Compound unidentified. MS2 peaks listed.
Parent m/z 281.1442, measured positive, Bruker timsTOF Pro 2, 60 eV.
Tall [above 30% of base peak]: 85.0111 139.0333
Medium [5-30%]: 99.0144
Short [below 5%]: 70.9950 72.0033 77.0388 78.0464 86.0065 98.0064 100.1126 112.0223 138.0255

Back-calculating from [M+H]+, 281.1442 - 1.0073 yields a neutral mass of 280.1369 Da.
There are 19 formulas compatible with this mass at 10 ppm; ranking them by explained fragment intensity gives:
C13H20N4OS +4.1 ppm, 97%
C10H21FN4O2S 0.0 ppm, 76%
C11H25N2O2PS -1.8 ppm, 76%
best_formula=C13H20N4OS ppm_error=+4.1 rdbe=6
The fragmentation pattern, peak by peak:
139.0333 C6H7N2S+, loss of C7H14N2O
138.0255 C6H6N2S+, loss of C7H15N2O
100.1126 C6H14N+, loss of C7H7N3OS
Assign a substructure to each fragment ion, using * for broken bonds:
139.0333 *Cc1nnc(C2CC2)s1
138.0255 *Cc1nnc(C2CC2)s1
100.1126 *N1CC(C)(CC)C1
Output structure CCC1(C)CN(C(=O)NCc2nnc(C3CC3)s2)C1, formula C13H20N4OS.
